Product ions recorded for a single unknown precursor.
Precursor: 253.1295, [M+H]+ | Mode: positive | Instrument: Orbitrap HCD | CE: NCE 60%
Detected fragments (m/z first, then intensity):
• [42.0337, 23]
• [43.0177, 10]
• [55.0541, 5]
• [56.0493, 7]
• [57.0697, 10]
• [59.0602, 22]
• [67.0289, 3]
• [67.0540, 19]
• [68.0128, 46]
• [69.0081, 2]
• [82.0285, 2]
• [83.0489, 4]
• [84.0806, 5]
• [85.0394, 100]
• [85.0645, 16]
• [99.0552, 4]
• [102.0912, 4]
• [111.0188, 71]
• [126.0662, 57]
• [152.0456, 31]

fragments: 126.0662 C5H8N3O+, 85.0394 C3H5N2O+, 68.0128 C3H2NO+
diagnostic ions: 57.0697 = butyl cation
formula: C11H16N4O3
rdbe: 6
smiles: COc1cc(NC(=O)NCC2CCCO2)ncn1
